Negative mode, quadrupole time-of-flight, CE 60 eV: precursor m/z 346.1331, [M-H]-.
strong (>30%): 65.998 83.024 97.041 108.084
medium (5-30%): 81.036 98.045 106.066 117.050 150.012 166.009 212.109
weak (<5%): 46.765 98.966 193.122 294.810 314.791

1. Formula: C18H22ClN3O2
2. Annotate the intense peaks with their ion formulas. 212.109 C14H14NO-; 166.009 C8H5ClNO-; 150.012 C8H5ClN-; 108.084 C7H10N-; 106.066 C7H8N-; 97.041 C4H5N2O-; 83.024 C3H3N2O-; 65.998 C3NO-
3. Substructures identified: amide; benzene ring; aryl chloride
4. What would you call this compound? N-[(3-chlorophenyl)(cyclohexyl)methyl]-2-(5-methyl-1,3,4-oxadiazol-2-yl)acetamide
5. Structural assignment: C1(C(NC(=O)Cc2nnc(C)o2)c2cccc(Cl)c2)CCCCC1
